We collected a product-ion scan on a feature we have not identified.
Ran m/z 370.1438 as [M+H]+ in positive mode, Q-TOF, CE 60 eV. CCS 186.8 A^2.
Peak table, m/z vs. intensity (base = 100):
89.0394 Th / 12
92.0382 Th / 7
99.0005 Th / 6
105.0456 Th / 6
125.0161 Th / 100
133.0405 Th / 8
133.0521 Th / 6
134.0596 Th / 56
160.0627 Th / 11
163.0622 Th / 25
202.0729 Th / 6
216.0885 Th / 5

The [M+H]+ assignment implies a neutral mass of 370.1438 - 1.0073 = 369.1365 Da.
Of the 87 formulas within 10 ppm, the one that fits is C19H20ClN5O (+2.4 ppm, RDBE 12).
Reading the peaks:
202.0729 C9H8N5O+, loss of C10H13Cl
163.0622 C7H7N4O+, loss of C12H14ClN
134.0596 C8H8NO+, loss of C11H13ClN4
125.0161 C7H6Cl+, loss of C12H15N5O; chlorobenzyl
89.0394 C7H5+, loss of C12H16ClN5O
Fragment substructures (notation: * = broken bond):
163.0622 *C(=O)c1cnc2c(c1)nnn2C
125.0161 *Cc1ccccc1Cl
89.0394 *Cc1ccccc1*
Correct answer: c12ncc(C(=O)N(Cc3ccccc3Cl)C3CCCC3)cc1nnn2C with formula C19H20ClN5O
